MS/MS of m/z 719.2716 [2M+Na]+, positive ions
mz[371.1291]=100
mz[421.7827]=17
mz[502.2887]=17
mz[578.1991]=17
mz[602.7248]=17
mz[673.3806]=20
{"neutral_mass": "348.1398", "formula": "C17H18F2N4O2", "instrument": "Bruker timsTOF Pro 2", "collision_energy": "60 eV", "ccs": "267.2"}
